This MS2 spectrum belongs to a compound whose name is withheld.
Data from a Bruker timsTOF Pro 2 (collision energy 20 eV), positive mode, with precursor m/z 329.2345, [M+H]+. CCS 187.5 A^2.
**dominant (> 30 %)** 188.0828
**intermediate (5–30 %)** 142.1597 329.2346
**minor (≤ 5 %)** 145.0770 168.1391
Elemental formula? C19H28N4O. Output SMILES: Cc1ccc2nc(CNC(=O)N3CCCC3CC(C)(C)C)cn2c1.
